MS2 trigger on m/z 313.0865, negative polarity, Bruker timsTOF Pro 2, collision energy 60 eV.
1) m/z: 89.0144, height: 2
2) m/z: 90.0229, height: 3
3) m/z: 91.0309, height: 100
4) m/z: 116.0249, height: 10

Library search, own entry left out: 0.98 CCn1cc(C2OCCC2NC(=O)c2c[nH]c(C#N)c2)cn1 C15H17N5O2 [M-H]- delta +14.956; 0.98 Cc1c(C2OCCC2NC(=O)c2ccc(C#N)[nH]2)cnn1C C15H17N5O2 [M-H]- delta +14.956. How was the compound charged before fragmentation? [M-H]-. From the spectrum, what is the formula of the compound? C16H15ClN4O. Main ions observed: 116.0249 C6H2N3-, 91.0309 C5H3N2-, 90.0229 C5H2N2-. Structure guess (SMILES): N#Cc1c[nH]c(C(=O)NC2CCN(c3cccc(Cl)c3)C2)c1.
